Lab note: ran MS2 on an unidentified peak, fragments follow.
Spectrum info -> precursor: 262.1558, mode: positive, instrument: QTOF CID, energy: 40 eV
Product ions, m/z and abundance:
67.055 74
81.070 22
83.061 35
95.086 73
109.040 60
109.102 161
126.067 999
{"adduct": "[M+H]+", "neutral_mass": "261.1477", "precursor_ion": "C14H20N3O2+", "formula": "C14H19N3O2", "rdbe": "7", "smiles": "Cn1ccc(NC(=O)CC2CC3CCC2C3)nc1=O", "name": "2-{bicyclo[2.2.1]heptan-2-yl}-N-(1-methyl-2-oxo-1,2-dihydropyrimidin-4-yl)acetamide"}
